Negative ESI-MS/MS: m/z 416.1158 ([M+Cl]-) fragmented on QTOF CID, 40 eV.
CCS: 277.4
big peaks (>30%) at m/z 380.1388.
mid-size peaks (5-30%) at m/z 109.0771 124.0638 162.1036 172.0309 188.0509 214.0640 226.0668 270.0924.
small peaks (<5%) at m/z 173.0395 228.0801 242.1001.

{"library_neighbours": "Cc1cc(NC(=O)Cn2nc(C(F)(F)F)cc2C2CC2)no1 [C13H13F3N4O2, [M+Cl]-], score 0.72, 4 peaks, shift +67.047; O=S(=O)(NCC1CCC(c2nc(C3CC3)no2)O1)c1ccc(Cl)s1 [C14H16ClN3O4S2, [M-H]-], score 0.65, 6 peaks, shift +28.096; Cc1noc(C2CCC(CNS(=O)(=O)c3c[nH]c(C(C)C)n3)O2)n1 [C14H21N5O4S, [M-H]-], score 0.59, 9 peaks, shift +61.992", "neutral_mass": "381.1471", "formula": "C16H23N5O4S", "fragments": "380.1388 C16H22N5O4S-; 270.0924 C11H16N3O3S-; 162.1036 C9H12N3-; 109.0771 C6H9N2-", "neutral_losses": "ClH (hydrogen chloride) to 380.1388", "smiles": "CC(C)c1nc(S(=O)(=O)NCC2CCC(c3nc(C4CC4)no3)O2)c[nH]1"}
